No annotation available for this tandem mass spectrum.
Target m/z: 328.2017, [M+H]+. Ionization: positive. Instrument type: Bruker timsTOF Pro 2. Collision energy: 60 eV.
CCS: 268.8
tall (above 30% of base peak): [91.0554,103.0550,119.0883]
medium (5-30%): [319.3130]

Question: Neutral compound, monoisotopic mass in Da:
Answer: 327.1947
Question: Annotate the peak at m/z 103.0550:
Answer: C8H7+
Question: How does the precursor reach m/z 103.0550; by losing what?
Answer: C11H19N3O2
Question: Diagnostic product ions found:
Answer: 91.0554 = benzyl/tropylium
Question: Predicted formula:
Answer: C19H25N3O2
Question: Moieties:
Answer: amide; benzene ring; pyrazole
Question: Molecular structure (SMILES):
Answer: C1COc2c(C)cccc2C1NC(=O)c1cc(C)n(C(C)(C)C)n1
